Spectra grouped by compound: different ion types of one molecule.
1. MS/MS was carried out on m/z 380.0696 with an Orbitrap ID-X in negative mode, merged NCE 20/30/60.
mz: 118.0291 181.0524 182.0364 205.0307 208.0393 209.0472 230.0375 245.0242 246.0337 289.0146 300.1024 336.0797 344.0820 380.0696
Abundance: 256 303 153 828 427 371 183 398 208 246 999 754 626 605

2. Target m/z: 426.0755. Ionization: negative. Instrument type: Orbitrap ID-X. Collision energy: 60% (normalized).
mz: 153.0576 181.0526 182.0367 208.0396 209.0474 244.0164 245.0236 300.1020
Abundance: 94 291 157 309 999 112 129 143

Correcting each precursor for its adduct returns 381.0769 from 380.0696 as [M-H]-; 381.0773 from 426.0755 as [M+HCOO]-.
Give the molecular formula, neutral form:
C21H16ClNO4
Which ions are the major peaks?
from the [M+HCOO]- precursor, 300.1020 C20H14NO2-; 244.0164 C13H7ClNO2-; 208.0396 C13H6NO2-
Write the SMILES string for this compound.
O=C(Nc1ccc(Cl)c(C(=O)O)c1)c1ccc(OCc2ccccc2)cc1
